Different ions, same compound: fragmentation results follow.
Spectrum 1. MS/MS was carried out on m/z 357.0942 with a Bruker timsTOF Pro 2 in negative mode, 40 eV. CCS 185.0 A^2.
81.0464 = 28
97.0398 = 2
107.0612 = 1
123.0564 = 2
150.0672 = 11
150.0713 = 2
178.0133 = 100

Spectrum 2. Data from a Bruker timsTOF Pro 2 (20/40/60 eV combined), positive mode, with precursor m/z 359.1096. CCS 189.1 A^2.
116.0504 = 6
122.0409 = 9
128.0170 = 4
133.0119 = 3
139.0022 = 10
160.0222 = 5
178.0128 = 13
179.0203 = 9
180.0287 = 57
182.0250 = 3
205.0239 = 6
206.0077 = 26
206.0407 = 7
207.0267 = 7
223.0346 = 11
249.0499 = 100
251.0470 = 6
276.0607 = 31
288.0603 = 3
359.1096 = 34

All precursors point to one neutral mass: 358.1015 from 357.0942 as [M-H]-; 358.1023 from 359.1096 as [M+H]+.
Which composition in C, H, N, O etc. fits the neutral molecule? C16H15FN6OS
Which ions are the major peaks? from the [M+H]+ precursor, 249.0499 C12H10FN2OS+, 223.0346 C10H8FN2OS+, 206.0077 C10H5FNOS+, 180.0287 C9H7FNS+, 178.0128 C9H5FNS+
Which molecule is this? N-[1-(1-cyclopropyl-1H-1,2,3,4-tetrazol-5-yl)ethyl]-2-(2-fluorophenyl)-1,3-thiazole-5-carboxamide
SMILES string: CC(NC(=O)c1cnc(-c2ccccc2F)s1)c1nnnn1C1CC1
